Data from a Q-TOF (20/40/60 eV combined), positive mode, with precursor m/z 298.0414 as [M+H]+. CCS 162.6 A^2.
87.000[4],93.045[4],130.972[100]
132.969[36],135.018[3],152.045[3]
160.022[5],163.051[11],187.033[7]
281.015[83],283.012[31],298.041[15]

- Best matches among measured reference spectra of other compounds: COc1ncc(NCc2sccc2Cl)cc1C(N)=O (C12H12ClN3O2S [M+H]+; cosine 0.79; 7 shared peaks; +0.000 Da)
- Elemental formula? C12H12ClN3O2S
- Precursor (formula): C12H13ClN3O2S+
- Major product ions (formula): 281.015 C12H10ClN2O2S+, 187.033 C10H7N2S+, 163.051 C8H7N2O2+, 130.972 C5H4ClS+, 93.045 C5H5N2+
- Can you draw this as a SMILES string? COc1ncc(NCc2ccc(Cl)s2)cc1C(N)=O
- Which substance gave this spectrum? 5-{[(5-chlorothiophen-2-yl)methyl]amino}-2-methoxypyridine-3-carboxamide
